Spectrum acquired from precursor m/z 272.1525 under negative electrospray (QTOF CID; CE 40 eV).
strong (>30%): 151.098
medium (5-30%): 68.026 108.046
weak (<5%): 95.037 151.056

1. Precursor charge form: [M-H]-
2. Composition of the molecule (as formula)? C14H19N5O
3. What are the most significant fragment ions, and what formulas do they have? 151.098 C7H11N4-, 108.046 C6H6NO-, 68.026 C2H2N3-
4. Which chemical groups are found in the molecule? tertiary amine, piperidine
5. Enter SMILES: c1nc(C2CCCCN2Cc2cnoc2C2CC2)n[nH]1
